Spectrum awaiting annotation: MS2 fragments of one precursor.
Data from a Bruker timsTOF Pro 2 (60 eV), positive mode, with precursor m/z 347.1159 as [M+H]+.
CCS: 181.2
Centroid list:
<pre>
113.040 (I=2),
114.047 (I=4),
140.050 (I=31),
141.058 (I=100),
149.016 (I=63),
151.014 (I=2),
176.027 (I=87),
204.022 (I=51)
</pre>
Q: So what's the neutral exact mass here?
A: 346.1084
Q: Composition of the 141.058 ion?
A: C10H7N+
Q: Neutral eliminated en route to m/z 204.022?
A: C7H13NO2
Q: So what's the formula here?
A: C18H19ClN2O3
Q: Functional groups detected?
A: carboxylic acid; amide; benzene ring; pyridine; piperidine; aryl chloride
Q: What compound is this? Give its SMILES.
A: Cc1ccc2cc(Cl)cc(C(=O)N3CCC(CC(=O)O)CC3)c2n1
